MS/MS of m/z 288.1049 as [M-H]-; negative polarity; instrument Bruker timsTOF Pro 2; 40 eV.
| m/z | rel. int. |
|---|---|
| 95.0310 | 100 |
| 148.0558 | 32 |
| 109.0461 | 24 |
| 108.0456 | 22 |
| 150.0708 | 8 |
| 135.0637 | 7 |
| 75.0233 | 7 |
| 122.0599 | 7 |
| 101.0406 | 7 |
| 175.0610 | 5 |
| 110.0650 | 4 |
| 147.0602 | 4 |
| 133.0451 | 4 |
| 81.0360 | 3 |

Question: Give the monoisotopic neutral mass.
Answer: 289.1114
Question: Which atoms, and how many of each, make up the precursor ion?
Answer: C16H15FNO3-
Question: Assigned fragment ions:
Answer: 150.0708 C9H9FN-; 148.0558 C9H7FN-; 109.0461 C7H6F-; 108.0456 C6H6NO-; 95.0310 C6H4F-
Question: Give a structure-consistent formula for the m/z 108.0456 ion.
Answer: C6H6NO-
Question: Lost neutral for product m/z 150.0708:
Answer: C7H6O3
Question: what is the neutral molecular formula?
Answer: C16H16FNO3
Question: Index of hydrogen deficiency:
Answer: 9
Question: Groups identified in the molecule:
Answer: carboxylic acid, amide, benzene ring, aryl fluoride
Question: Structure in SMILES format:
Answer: O=C(O)C12CC(C(=O)NC3CC3c3cccc(F)c3)(C1)C2
Question: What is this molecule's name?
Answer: 3-{[2-(3-fluorophenyl)cyclopropyl]carbamoyl}bicyclo[1.1.1]pentane-1-carboxylic acid
